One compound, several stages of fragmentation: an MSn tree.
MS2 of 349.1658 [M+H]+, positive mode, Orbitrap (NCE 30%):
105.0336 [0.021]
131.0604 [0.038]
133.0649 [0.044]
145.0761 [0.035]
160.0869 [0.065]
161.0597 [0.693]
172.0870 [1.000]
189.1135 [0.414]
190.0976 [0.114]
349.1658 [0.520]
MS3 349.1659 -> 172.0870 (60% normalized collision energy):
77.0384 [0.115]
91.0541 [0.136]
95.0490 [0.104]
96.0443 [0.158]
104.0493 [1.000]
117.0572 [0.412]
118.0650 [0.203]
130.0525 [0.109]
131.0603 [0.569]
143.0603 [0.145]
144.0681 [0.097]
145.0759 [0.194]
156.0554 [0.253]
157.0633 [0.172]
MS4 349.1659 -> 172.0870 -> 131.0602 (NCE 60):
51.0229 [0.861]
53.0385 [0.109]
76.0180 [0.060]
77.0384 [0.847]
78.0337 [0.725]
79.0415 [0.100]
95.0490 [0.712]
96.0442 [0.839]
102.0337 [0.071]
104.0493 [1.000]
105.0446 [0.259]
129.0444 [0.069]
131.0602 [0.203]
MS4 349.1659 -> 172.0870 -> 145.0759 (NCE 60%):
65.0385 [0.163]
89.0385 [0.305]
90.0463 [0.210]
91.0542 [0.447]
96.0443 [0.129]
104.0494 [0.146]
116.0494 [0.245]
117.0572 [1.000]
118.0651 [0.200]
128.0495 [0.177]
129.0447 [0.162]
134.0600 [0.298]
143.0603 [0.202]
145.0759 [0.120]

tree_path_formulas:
C20H21N4O2+ -(C10H11NO2)-> C10H10N3+ -(C2H3N)-> C8H7N2+
C20H21N4O2+ -(C10H11NO2)-> C10H10N3+ -(CHN)-> C9H9N2+
FORMULA: C20H20N4O2
SMILES: Cn1cc(-c2ncccc2CNC(=O)CCC(=O)c2ccccc2)cn1
